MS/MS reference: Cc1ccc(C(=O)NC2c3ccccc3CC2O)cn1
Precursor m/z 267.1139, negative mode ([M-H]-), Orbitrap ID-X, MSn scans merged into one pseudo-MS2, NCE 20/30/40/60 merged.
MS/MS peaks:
S above 30% of base peak: [92.0505 249.1030 267.1131]
M 5-30%: [41.9983 118.0661 128.0505 135.0564 146.0610 156.0454 239.1187]
W below 5%: [44.9979]
